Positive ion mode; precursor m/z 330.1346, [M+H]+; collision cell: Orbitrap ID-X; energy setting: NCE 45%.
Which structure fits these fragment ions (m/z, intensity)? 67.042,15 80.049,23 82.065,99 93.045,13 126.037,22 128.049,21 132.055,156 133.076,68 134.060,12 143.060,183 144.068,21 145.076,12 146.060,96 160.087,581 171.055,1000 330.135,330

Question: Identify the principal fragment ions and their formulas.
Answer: 171.055 C10H7N2O+; 160.087 C9H10N3+; 143.060 C9H7N2+
Question: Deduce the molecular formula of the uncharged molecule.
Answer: C19H15N5O
Question: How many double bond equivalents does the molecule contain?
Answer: 15
Question: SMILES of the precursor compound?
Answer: O=C(Nc1cccc2ncccc12)c1ccc2nc(C3CC3)cn2n1
Question: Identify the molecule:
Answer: 2-cyclopropyl-N-(quinolin-5-yl)imidazo[1,2-b]pyridazine-6-carboxamide
